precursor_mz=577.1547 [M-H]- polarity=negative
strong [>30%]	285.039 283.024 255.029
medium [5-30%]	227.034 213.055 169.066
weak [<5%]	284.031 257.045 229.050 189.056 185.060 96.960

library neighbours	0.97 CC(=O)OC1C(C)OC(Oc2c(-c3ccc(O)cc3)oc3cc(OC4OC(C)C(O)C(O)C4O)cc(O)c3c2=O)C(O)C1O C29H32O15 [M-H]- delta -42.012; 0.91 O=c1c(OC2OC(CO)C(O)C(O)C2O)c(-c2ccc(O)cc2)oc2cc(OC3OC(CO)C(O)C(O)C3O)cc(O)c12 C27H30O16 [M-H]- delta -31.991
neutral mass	578.1636
formula	C27H30O14
precursor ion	C27H29O14-
fragments	285.039 C15H9O6-, 284.031 C15H8O6-, 283.024 C15H7O6-, 257.045 C14H9O5-, 255.029 C14H7O5-
class	Flavonoids / Flavonoid glycosides
np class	Shikimates and Phenylpropanoids > Flavonoids > Flavonols
smiles	CC1OC(Oc2cc(O)c3c(=O)c(OC4OC(C)C(O)C(O)C4O)c(-c4ccc(O)cc4)oc3c2)C(O)C(O)C1O
name	Kaempferitrin
reported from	Arabidopsis thaliana, Chenopodiastrum murale, Justicia spicigera and 34 more
instrument	Orbitrap ID-X
collision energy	NCE 60%
